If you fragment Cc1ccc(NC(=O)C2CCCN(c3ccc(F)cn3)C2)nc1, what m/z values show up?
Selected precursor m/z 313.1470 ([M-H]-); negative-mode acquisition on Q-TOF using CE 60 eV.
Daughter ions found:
strong (>30%): 137.0514 [C7H6FN2-] 111.0367 [C5H4FN2-] 110.0406 [C6H5FN-] 107.0618 [C6H7N2-]
medium (5-30%): 135.0373 [C7H4FN2-] 117.0456 [C7H5N2-] 103.0305 [C6H3N2-]
